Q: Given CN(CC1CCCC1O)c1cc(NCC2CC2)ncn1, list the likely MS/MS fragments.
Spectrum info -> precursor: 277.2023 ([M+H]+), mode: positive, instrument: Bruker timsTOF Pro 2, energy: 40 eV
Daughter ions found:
81.0703 / 14; 125.0832 / 53; 135.0929 / 20; 137.0832 / 51; 149.0853 / 14;
177.1144 / 15; 179.1303 / 51; 191.1302 / 52; 223.1564 / 100; 235.1561 / 18;
259.1932 / 13; 277.2034 / 59
